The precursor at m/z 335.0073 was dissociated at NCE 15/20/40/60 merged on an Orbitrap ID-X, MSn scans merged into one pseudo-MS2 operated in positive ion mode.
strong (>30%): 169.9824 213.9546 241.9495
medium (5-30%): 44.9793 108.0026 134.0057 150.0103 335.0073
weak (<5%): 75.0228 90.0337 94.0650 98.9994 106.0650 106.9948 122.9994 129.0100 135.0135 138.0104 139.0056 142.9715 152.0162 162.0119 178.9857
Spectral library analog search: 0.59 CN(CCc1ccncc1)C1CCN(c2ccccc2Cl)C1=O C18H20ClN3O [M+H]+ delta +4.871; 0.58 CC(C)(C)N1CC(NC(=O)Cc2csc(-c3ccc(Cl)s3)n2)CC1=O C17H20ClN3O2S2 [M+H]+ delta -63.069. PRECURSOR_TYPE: [M+H]+. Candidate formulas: C8H10F3N2O5PS (0.0 ppm), C15H11ClN2OS2 (-0.3 ppm), C7H12ClF4O6P (+1.2 ppm), C18H4F2N2OS (-3.6 ppm), C9H8Cl2N6O4 (+4.8 ppm); 57 CHNOPSFCl formulas within 5 ppm. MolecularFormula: C15H11ClN2OS2. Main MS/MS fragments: 241.9495 C9H5ClNOS2+, 213.9546 C8H5ClNS2+, 169.9824 C7H5ClNS+, 135.0135 C7H5NS+, 134.0057 C7H4NS+, 106.0650 C7H8N+, 44.9793 CHS+. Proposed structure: O=C(CSc1nc2cc(Cl)ccc2s1)Nc1ccccc1.
